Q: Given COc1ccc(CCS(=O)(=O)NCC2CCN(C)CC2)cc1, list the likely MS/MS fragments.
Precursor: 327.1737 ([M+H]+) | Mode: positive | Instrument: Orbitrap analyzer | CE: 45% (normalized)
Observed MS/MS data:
135.0799 100 C9H11O+
112.1115 73 C7H14N+
105.0694 17 C8H9+
327.1736 15 C16H27N2O3S+
79.0537 3 C6H7+
120.0564 2 C8H8O+
98.0958 2 C6H12N+
58.0647 2 C3H8N+
